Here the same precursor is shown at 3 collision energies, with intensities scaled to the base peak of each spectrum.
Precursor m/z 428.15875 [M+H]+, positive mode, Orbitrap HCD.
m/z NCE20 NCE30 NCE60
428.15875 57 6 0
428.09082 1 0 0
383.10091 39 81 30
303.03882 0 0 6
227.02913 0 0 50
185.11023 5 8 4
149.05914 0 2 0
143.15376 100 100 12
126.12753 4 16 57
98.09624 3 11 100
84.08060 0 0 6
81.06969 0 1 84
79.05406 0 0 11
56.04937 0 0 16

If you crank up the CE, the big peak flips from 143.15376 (C8H19N2+) to 98.09624 (C6H12N+).
Q: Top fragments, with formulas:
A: 383.10091 C16H17F6N2S+; 143.15376 C8H19N2+; 126.12753 C8H16N+; 98.09624 C6H12N+; 81.06969 C6H9+; 79.05406 C6H7+; 56.04937 C3H6N+
Q: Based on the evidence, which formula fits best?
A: C18H23F6N3S
Q: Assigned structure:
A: CN(C)C1CCCCC1NC(=S)NCc1cc(C(F)(F)F)cc(C(F)(F)F)c1
